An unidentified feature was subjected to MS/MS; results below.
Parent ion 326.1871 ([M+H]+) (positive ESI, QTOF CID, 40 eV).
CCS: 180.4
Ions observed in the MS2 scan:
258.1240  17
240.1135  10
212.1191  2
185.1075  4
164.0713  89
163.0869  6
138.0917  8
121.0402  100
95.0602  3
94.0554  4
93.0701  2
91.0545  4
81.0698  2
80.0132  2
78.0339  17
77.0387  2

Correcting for [M+H]+, the parent compound comes out at 326.1871 - 1.0073 = 325.1798 Da.
Formula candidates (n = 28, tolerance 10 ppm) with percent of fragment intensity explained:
C16H24FN3O3 -1.1 ppm, 86%
C19H23N3O2 +2.4 ppm, 98%
C16H27N3O2S -7.9 ppm, 86%
The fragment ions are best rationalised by C19H23N3O2 (delta +2.4 ppm, RDBE 10).
Main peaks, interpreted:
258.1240 C14H16N3O2+, loss of C5H8
240.1135 C14H14N3O+, loss of C5H10O
164.0713 C9H10NO2+, loss of C10H14N2
121.0402 C6H5N2O+, loss of C13H19NO
78.0339 C5H4N+, loss of C14H20N2O2
All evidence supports C19H23N3O2 with the connectivity N(C(=O)c1noc2c1CCCCC2)(c1ccccn1)C1CCCC1.
